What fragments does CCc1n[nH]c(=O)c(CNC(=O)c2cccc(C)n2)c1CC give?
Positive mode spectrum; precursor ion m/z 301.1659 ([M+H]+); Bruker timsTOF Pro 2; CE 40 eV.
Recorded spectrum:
BIG PEAKS [over 30%]: [92.050 [C6H6N+] / 137.108 [C8H13N2+] / 165.103 [C9H13N2O+]]
MID-SIZE PEAKS [5 to 30%]: [82.066 / 94.066 [C6H8N+] / 95.050 / 109.077 [C6H9N2+] / 110.061 / 120.045 [C7H6NO+] / 137.071 [C7H9N2O+]]
SMALL PEAKS [up to 5%]: [149.072 [C8H9N2O+] / 163.088 [C9H11N2O+]]
